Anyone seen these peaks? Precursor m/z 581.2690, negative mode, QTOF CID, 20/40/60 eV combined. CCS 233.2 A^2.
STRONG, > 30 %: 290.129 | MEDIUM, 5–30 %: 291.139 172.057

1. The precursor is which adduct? [2M-H]-
2. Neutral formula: C18H17N3O
3. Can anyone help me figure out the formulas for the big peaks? 290.129 C18H16N3O-
